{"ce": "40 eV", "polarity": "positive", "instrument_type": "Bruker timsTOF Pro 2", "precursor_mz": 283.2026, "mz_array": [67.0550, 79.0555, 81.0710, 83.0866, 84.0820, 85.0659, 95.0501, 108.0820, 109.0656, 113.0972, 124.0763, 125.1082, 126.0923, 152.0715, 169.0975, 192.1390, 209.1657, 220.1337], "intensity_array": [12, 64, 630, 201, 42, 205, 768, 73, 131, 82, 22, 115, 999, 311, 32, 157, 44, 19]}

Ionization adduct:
[M+H]+
Formula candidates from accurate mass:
C12H27FN2O4 (-0.6 ppm), C15H26N2O3 (+3.5 ppm), C15H26F4 (-6.2 ppm); 11 CHNOPSFCl formulas within 10 ppm
Elemental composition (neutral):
C15H26N2O3
How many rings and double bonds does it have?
4
Inferred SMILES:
O=C(NC1CCCC(C(N)=O)C1)C1(OCC)CCCC1
Chemical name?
3-(1-ethoxycyclopentaneamido)cyclohexane-1-carboxamide
